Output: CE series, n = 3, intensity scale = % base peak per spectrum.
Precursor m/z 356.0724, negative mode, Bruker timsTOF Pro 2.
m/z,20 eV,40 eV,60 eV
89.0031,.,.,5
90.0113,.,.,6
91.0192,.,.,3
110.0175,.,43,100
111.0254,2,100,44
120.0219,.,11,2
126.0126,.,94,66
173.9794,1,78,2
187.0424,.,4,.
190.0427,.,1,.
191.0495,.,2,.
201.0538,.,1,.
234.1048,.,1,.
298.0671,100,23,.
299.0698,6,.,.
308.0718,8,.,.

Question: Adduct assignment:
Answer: [M-H]-
Question: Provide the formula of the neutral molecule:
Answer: C14H16FN3O5S
Question: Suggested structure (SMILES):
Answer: CC(C)n1ccc(NS(=O)(=O)c2ccc(OCC(=O)O)c(F)c2)n1
